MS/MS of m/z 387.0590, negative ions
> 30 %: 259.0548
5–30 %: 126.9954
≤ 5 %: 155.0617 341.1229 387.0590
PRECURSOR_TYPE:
[M-H]-
Which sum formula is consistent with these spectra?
C19H17ClN2O3S
Molecular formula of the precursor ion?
C19H16ClN2O3S-
Peak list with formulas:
259.0548 C13H11N2O2S-, 126.9954 C6H4ClO-
Annotated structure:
O=c1[nH]c(SCCOc2ccc(Cl)cc2)nc(O)c1Cc1ccccc1
Substance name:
5-benzyl-2-{[2-(4-chlorophenoxy)ethyl]sulfanyl}-6-hydroxy-4(3H)-pyrimidinone
MS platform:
Orbitrap ID-X
Which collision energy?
NCE 15
